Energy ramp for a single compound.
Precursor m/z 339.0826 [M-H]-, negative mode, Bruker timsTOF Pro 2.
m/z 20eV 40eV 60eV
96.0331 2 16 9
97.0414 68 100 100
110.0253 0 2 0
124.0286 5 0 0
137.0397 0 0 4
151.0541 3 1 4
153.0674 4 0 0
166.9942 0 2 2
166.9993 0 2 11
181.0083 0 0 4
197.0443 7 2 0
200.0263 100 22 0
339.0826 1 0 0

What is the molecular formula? C15H17FN2O4S. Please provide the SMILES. COc1ccc(F)cc1CS(=O)C(C)C(=O)Nc1cc(C)no1.
